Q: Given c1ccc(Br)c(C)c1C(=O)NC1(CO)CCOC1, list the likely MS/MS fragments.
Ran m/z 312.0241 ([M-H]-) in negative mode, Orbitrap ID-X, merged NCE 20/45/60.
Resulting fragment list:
mz,intensity,formula
41.998,148,CNO-
78.918,904,Br-
142.051,34,C6H8NO3-
211.971,24,C8H7BrNO-
252.003,83,C11H11BrNO-
282.013,143,C12H13BrNO2-
312.024,999,C13H15BrNO3-
